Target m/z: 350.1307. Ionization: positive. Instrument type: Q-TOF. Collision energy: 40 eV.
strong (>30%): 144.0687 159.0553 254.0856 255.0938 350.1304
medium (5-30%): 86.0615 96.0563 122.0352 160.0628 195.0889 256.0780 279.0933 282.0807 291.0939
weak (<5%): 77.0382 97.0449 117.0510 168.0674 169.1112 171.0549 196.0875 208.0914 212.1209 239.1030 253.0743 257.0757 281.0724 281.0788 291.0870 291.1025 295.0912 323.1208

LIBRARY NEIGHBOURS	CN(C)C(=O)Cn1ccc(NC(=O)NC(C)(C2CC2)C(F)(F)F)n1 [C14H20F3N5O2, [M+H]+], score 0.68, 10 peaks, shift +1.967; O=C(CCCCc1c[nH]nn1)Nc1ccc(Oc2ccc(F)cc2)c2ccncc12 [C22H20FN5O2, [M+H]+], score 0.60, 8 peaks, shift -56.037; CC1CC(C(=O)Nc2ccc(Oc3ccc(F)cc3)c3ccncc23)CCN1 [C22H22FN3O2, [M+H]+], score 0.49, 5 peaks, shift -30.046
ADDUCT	[M+H]+
FORMULA	C20H16FN3O2
FRAGMENTS	279.0933 C17H12FN2O+; 255.0938 C15H12FN2O+; 254.0856 C15H11FN2O+; 159.0553 C9H7N2O+; 144.0687 C9H8N2+
SMILES	N#CCCCC(=O)Nc1ccc(Oc2ccc(F)cc2)c2ccncc12
